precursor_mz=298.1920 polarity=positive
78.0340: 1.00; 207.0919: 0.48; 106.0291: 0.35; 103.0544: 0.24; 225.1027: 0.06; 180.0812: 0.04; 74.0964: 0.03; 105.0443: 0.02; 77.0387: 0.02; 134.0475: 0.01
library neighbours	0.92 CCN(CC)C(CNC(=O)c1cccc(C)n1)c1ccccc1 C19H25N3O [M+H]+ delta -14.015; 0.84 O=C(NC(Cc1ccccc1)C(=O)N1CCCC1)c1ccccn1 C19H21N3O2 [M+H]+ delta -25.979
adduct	[M+H]+
formula	C18H23N3O
precursor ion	C18H24N3O+
neutral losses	C4H11N (diethylamine) to 225.1027
smiles	C(C)N(CC)C(CNC(=O)c1ccccn1)c1ccccc1
instrument	Bruker timsTOF Pro 2
collision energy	40 eV
ccs	170.1
